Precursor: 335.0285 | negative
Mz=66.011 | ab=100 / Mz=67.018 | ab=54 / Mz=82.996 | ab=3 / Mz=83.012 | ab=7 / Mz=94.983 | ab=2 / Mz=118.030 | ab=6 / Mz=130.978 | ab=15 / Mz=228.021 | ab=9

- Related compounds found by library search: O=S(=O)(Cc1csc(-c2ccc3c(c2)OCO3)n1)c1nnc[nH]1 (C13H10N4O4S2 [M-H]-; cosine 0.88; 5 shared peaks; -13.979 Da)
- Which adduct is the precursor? [M-H]-
- Formulas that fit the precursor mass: C16H11F2O4P (-1.6 ppm), C13H12N4O3S2 (+2.1 ppm), C15H13ClN2O3S (+6.7 ppm), C10H22ClO4PS2 (-8.3 ppm), C11H22Cl2O3S2 (-8.8 ppm); 127 CHNOPSFCl formulas within 10 ppm
- Empirical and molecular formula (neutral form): C13H12N4O3S2
- Which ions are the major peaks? 66.011 C2N3-
- Determine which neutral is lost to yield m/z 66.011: C11H11NO3S2
- Top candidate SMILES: O=S(=O)(Cc1csc(-c2cccc(OC)c2)n1)c1nnc[nH]1
- MS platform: Bruker timsTOF Pro 2
- Which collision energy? 60 eV
- CCS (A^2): 177.1
